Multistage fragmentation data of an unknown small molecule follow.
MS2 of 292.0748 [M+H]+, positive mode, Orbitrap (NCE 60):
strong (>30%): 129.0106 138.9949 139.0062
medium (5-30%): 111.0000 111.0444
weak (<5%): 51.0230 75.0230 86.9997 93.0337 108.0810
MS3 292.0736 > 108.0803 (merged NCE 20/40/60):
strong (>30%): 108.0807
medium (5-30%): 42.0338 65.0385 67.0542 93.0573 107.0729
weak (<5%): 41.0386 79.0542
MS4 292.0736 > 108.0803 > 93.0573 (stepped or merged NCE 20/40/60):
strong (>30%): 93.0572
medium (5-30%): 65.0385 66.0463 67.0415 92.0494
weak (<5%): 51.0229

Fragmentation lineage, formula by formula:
C15H15ClNO3+ -(C8H5ClO3)-> C7H10N+ -(CH3)-> C6H7N+
Chemical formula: C15H14ClNO3. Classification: Organic oxygen compounds > Organooxygen compounds > Carbonyl compounds. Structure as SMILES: Cc1cc(CC(=O)O)n(C)c1C(=O)c1ccc(Cl)cc1. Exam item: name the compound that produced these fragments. zomepirac.
